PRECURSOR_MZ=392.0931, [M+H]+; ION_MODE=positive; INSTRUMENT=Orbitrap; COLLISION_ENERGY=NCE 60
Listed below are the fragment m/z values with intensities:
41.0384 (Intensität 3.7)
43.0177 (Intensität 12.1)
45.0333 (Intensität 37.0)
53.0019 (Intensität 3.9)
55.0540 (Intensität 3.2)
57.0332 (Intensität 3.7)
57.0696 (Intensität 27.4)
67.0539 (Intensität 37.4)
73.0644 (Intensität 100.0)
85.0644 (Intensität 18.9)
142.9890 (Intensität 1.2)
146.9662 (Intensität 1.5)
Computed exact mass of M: 391.0856
Calculated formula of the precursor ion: C16H23ClNO6S+
Product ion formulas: 73.0644 C4H9O+, 67.0539 C5H7+, 45.0333 C2H5O+
Can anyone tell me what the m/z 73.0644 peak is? C4H9O+
What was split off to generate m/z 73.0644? C12H14ClNO5S
Hallmark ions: 57.0696 = butyl cation
Formula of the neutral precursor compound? C16H22ClNO6S
Degrees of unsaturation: 6
What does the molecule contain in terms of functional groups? amide, methoxy, sulfonamide, benzene ring, aryl chloride
What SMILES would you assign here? COCC(C)Oc1ccc(Cl)cc1S(=O)(=O)NC(=O)C1CCCOC1
